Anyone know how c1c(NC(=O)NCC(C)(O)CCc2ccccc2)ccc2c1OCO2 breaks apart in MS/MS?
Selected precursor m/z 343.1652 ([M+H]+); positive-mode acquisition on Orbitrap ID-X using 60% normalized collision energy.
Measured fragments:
67.054/3; 70.065/7; 80.049/4; 91.054/41; 103.054/3; 105.070/29; 108.044/6; 117.070/63; 130.078/12; 136.039/7; 143.085/11; 145.101/100
